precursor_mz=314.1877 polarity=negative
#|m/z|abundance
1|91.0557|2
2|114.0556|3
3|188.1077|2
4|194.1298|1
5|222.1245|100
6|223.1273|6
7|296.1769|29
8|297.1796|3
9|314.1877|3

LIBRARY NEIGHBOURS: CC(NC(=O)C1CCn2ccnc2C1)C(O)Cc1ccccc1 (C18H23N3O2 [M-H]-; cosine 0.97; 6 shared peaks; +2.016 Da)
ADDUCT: [M-H]-
FORMULA: C18H25N3O2
FRAGMENTS: 296.1769 C18H22N3O-, 222.1245 C11H16N3O2-
GROUPS: amide; alcohol; benzene ring; pyrazole
SMILES: [nH]1nc(C)c(CC(C)C(=O)NCC(O)Cc2ccccc2)c1C
INSTRUMENT: Bruker timsTOF Pro 2
COLLISION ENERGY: 20 eV
CCS: 176.8
